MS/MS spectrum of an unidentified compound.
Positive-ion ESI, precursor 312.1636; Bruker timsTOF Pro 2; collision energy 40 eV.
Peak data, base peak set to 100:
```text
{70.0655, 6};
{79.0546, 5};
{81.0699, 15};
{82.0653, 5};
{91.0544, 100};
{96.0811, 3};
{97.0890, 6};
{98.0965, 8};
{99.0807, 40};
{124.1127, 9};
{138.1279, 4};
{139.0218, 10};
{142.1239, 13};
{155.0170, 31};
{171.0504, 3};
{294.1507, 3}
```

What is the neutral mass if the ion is [M+H]+? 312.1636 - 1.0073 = 311.1563 Da.
Taking C16H25NO3S from the 23 candidates at 10 ppm (+2.6 ppm error, RDBE 5).
Reading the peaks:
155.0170 C7H7O2S+, loss of C9H19NO
142.1239 C8H16NO+, loss of C8H10O2S
139.0218 C7H7OS+, loss of C9H19NO2
124.1127 C8H14N+, loss of C8H12O3S
99.0807 C6H11O+, loss of C10H15NO2S
91.0544 C7H7+, loss of C9H19NO3S
81.0699 C6H9+, loss of C10H17NO3S
Annotated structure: [1-(4-methylbenzenesulfonyl)propan-2-yl][(2-methyloxolan-2-yl)methyl]amine (C16H25NO3S), Cc1ccc(S(=O)(=O)CC(C)NCC2(C)CCCO2)cc1
Isomers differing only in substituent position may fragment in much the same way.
